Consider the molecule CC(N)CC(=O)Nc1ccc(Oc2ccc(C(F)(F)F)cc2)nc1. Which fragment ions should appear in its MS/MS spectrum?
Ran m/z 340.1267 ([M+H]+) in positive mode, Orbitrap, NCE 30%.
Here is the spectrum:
strong (>30%): 44.049 [C2H6N+] 136.039 [C7H6NO2+] 255.074 [C12H10F3N2O+] 297.085 [C14H12F3N2O2+]
